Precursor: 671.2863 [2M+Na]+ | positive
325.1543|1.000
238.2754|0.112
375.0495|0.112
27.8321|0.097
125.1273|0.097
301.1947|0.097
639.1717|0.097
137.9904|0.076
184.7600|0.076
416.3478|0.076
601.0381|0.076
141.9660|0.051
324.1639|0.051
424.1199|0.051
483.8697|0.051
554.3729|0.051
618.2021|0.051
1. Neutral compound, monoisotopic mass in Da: 324.1474
2. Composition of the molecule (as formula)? C19H20N2O3
3. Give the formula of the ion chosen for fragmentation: C38H40N4NaO6+
4. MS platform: Bruker timsTOF Pro 2
5. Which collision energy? 20 eV
6. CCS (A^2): 236.2
